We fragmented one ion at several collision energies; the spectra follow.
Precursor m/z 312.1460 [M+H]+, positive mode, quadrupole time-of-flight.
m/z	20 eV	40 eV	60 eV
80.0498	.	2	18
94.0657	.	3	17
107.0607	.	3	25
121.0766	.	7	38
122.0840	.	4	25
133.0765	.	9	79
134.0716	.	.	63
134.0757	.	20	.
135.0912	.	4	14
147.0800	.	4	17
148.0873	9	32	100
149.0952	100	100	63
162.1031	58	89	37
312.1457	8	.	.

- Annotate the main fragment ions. 162.1031 C9H12N3+, 148.0873 C8H10N3+, 135.0912 C8H11N2+, 134.0716 C7H8N3+, 133.0765 C8H9N2+, 122.0840 C7H10N2+, 121.0766 C7H9N2+, 107.0607 C6H7N2+
- Identify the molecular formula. C16H17N5O2
- SMILES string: Cc1ncc2c(n1)CN(Cc1nnc(-c3occc3C)o1)CC2
- Name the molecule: 2-({2-methyl-5H,6H,7H,8H-pyrido[3,4-d]pyrimidin-7-yl}methyl)-5-(3-methylfuran-2-yl)-1,3,4-oxadiazole
